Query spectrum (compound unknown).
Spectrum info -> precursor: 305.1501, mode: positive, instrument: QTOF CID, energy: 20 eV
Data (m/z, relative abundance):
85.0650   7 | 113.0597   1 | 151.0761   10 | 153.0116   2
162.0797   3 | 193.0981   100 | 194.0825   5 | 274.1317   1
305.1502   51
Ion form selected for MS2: [M+H]+
Which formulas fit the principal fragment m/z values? 193.0981 C10H13N2O2+, 162.0797 C9H10N2O+, 151.0761 C9H11O2+, 85.0650 C5H9O+
Which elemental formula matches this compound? C16H20N2O4
Unsaturation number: 8
Putative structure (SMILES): COc1ccc(Cc2noc(C3CCOCC3)n2)cc1OC
